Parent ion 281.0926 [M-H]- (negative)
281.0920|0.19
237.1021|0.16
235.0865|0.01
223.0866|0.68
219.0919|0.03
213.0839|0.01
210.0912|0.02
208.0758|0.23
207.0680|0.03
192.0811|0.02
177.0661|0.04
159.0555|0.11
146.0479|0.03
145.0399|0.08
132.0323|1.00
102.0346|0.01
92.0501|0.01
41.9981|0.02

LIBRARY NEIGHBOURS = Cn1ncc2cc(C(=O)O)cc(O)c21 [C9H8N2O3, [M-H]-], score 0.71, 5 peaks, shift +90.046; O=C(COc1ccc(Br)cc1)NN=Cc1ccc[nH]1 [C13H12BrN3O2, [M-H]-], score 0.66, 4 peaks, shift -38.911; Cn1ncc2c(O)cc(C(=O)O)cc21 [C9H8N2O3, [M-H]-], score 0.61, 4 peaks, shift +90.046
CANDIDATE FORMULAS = C10H15N6O2P (+1.7 ppm), C16H14N2O3 (-2.0 ppm), C11H14F4N2O2 (+2.6 ppm); 16 CHNOPSFCl formulas within 5 ppm
FORMULA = C16H14N2O3
NEUTRAL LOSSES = CO2 (carbon dioxide) to 237.1021
RDBE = 11
CLASS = Organoheterocyclic compounds > Benzopyrazoles > Indazoles
SMILES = O=C(O)COc1nn(Cc2ccccc2)c2ccccc12
NAME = bendazac
INSTRUMENT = Orbitrap ID-X
COLLISION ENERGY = merged NCE 15/20/60
